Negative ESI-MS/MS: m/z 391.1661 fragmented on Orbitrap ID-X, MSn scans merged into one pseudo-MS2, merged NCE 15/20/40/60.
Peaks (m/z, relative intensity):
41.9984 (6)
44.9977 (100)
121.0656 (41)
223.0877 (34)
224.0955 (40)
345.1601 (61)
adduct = [M+HCOO]-
precursor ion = C23H23N2O4-
diagnostic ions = 41.9984 = cyanate
formula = C22H22N2O2
rdbe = 13
smiles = c1c(OCc2ccc(C(=O)NCc3cccnc3)cc2)ccc(C)c1C
name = 4-[(3,4-dimethylphenoxy)methyl]-N-(pyridin-3-ylmethyl)benzamide
